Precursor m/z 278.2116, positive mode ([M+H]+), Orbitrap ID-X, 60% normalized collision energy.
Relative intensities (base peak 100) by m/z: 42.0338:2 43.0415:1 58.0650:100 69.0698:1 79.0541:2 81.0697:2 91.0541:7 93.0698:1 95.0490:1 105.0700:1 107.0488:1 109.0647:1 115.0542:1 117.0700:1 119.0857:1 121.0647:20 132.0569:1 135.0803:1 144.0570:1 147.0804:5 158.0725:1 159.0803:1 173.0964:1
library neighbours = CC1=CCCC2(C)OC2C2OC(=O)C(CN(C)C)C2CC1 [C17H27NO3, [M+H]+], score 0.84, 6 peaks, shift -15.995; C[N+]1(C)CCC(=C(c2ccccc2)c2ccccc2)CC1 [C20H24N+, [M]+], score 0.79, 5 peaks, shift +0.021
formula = C17H27NO2
precursor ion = C17H28NO2+
fragments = 147.0804 C10H11O+, 121.0647 C8H9O+, 91.0541 C7H7+, 58.0650 C3H8N+
diagnostic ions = 91.0541 = benzyl/tropylium, 58.0650 = dimethyliminium
rdbe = 5
class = Benzenoids > Phenol ethers > Anisoles
smiles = COc1ccc(C(CN(C)C)C2(O)CCCCC2)cc1
name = venlafaxine
